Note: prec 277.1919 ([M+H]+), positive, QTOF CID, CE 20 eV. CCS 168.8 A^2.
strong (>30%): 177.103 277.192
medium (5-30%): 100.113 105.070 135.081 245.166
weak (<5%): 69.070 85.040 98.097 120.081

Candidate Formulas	C9H24N8S (+0.6 ppm), C13H25FN2O3 (-1.1 ppm), C16H24N2O2 (+3.1 ppm), C15H29ClO2 (-3.6 ppm); 8 CHNOPSFCl formulas within 10 ppm
Formula	C16H24N2O2
Fragments	245.166 C15H21N2O+; 177.103 C10H13N2O+; 135.081 C9H11O+; 105.070 C8H9+; 100.113 C6H14N+
Groups	methoxy; urea; benzene ring
Smiles	COCc1cccc(CNC(=O)N(C)C(C)C2CC2)c1
